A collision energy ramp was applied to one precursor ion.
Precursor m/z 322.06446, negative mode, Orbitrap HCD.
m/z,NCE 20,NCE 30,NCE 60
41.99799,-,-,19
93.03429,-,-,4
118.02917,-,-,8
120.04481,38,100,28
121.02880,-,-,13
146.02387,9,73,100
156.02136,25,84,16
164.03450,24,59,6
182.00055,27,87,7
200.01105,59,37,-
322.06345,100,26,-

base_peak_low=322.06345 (C16H14ClFNO3-); base_peak_high=146.02387 (C8H4NO2-)
PRECURSOR_TYPE: [M-H]-
Assign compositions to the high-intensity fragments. 200.01105 C8H7ClNO3-, 182.00055 C8H5ClNO2-, 164.03450 C8H6NO3-, 156.02136 C7H7ClNO-, 146.02387 C8H4NO2-, 120.04481 C7H6NO-, 41.99799 CNO-
Give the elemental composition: C16H15ClFNO3
Canonical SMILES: O=C(NCc1ccc(Cl)c(O)c1)OCCc1ccc(F)cc1
Name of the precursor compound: 4-FLUOROPHENETHYL 4-CHLORO-3-HYDROXYBENZYLCARBAMATE
